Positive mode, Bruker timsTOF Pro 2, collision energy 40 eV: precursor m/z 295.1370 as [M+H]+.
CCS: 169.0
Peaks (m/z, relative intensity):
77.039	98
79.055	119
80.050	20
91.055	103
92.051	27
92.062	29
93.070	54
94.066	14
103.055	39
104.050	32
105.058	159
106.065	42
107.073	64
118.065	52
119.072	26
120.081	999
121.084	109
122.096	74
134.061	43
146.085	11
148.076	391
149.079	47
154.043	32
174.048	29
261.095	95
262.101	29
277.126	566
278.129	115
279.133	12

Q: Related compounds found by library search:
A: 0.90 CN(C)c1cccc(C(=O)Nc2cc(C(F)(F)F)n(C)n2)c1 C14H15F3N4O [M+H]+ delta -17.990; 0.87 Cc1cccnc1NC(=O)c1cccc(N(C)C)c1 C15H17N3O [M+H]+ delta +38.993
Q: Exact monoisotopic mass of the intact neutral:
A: 294.1292
Q: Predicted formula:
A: C14H16F2N4O
Q: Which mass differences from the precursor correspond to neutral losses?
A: H2O (water) to 277.126
Q: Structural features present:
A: amide; aniline nitrogen; benzene ring; pyrazole
Q: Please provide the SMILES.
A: CN(C)c1cccc(C(=O)Nc2ccn(CC(F)F)n2)c1
